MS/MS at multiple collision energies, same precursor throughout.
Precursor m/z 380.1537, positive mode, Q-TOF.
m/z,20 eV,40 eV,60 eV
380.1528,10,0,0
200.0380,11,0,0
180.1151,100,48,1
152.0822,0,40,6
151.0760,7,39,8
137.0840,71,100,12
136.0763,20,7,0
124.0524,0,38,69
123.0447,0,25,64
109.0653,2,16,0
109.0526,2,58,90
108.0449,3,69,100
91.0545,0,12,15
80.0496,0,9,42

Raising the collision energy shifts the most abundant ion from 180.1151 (C11H16O2+) to 108.0449 (C6H6NO+).
1. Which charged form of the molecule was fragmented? [M+H]+
2. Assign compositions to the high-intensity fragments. 200.0380 C8H10NO3S+; 180.1151 C11H16O2+; 152.0822 C9H12O2+; 151.0760 C9H11O2+; 137.0840 C8H11NO+; 136.0763 C8H10NO+; 109.0653 C7H9O+; 109.0526 C6H7NO+
3. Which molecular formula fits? C19H25NO5S
4. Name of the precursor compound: 2,5-diethoxy-N-(2-ethoxyphenyl)-4-methylbenzene-1-sulfonamide
5. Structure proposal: CCOc1cc(S(=O)(=O)Nc2ccccc2OCC)c(OCC)cc1C
